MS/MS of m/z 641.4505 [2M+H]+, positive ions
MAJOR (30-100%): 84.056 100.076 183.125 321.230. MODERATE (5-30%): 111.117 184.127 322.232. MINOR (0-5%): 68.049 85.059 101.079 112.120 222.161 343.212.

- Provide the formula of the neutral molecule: C17H28N4O2
- Give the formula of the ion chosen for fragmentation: C34H57N8O4+
- Proposed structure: COC1CC(c2nncn2C)N(C(=O)C2CCC(C)(C)CC2)C1
- Which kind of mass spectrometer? Bruker timsTOF Pro 2
- Which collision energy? 60 eV
- CCS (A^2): 259.4
